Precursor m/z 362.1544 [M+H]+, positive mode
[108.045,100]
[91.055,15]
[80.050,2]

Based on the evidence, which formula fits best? C18H23N3O3S. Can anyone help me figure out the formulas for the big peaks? 108.045 C6H6NO+, 91.055 C7H7+. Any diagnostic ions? 91.055 = benzyl/tropylium. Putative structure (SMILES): Cc1[nH]ccc1C(=O)NC1CCN(S(=O)(=O)Cc2ccccc2)CC1. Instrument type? Bruker timsTOF Pro 2. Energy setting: 40 eV. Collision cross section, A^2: 183.8.
